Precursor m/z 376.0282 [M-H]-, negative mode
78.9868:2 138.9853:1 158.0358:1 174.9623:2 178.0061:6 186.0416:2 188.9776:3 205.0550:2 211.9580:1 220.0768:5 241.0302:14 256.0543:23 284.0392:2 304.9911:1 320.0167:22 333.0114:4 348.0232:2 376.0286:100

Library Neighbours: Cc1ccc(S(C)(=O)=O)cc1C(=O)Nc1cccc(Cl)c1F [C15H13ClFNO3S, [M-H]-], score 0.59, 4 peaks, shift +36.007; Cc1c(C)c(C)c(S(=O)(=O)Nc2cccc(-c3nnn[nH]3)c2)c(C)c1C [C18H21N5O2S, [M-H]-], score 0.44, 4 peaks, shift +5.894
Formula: C15H12ClN5O3S
Fragments: 188.9776 C7H6ClO2S-
Smiles: CS(=O)(=O)c1ccc(Cl)c(C(=O)Nc2cccc(-c3nnn[nH]3)c2)c1
Instrument: Bruker timsTOF Pro 2
Collision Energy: 20 eV
Ccs: 175.8
